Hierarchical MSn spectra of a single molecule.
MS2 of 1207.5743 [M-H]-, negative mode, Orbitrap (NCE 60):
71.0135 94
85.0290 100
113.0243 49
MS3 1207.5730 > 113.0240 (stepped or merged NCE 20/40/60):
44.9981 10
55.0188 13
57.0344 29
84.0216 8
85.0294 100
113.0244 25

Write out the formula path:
C57H91O27- -(C52H86O24)-> C5H5O3-
1. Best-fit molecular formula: C57H92O27
2. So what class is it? Prenol lipids / Terpene glycosides
3. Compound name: Butyroside A
4. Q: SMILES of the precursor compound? C1OC(OC(=O)C23CCC(C)(C)CC2C2=CCC4C5(C)CC(O)C(OC6OC(CO)C(O)C(O)C6O)C(C)(CO)C5C(O)CC4(C)C2(C)CC3)C(OC2OC(C)C(OC3OCC(O)C(OC4OCC(O)(CO)C4O)C3O)C(O)C2O)C(O)C1O
5. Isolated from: Diploknema butyracea, Argania spinosa
